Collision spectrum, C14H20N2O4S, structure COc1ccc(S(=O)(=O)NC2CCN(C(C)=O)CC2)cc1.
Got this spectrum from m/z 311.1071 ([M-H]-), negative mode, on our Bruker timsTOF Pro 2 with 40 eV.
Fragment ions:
108.0221, 55; 119.0498, 27; 146.0607, 21; 155.9878, 47 "C6H4O3S-"; 186.0224, 23 "C7H8NO3S-"; 210.0229, 25 "C9H8NO3S-"
253.0655, 20 "C11H13N2O3S-"; 269.0971, 100 "C12H17N2O3S-"
Collision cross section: 176.2
